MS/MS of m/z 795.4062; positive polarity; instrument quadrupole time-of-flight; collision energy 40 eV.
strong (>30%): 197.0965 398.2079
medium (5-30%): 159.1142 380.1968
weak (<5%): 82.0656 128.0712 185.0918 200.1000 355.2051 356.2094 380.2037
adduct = [2M+H]+
neutral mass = 397.2002
formula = C22H27N3O4
fragments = 398.2079 C22H28N3O4+, 380.1968 C22H26N3O3+, 197.0965 C14H13O+, 159.1142 C7H15N2O2+
rdbe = 11
smiles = C(=O)(CC1CN(C(=O)NCc2ccc(-c3cccc(OC)c3)cc2)CC1O)NC
